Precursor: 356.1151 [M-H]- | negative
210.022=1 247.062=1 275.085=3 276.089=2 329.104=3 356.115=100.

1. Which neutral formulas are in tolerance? C12H25ClFN5S2 (0.0 ppm), C20H15N5O2 (-0.6 ppm), C10H21F2N7OS2 (+1.9 ppm), C15H18F3N5S (-3.1 ppm), C17H16FN5O3 (-3.8 ppm); 35 CHNOPSFCl formulas within 5 ppm
2. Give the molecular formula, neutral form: C20H15N5O2
3. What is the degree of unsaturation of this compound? 16
4. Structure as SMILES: C#CCNC(=O)c1cc(-c2cccnc2)nc2c1cnn2Cc1ccco1
5. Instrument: Orbitrap ID-X
6. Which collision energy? 20% (normalized)
